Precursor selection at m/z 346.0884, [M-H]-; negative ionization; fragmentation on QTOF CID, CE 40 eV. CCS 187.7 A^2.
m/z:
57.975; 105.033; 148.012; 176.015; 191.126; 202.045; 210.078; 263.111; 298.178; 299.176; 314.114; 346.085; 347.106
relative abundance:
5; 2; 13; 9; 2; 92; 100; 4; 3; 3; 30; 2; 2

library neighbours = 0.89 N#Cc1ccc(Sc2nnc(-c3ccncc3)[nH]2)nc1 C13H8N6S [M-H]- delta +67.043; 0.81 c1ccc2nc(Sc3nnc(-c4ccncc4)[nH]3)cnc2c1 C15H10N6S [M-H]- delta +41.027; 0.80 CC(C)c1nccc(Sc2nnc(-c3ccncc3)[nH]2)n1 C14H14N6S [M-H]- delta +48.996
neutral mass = 347.0953
formula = C17H13N7S
smiles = Cc1cc(Sc2nnc(-c3ccncc3)[nH]2)nc(-c2ccncc2)n1
